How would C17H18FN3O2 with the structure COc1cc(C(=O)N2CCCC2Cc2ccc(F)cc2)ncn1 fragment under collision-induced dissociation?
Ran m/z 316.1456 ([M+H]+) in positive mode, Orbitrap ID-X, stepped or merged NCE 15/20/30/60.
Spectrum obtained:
[42.034, 129] C2H4N+ | [109.045, 672] C7H6F+ | [135.060, 123] C9H8F+ | [154.061, 113] C6H8N3O2+ | [163.092, 75] C11H12F+ | [166.061, 256] C7H8N3O2+ | [316.145, 1000] C17H19FN3O2+
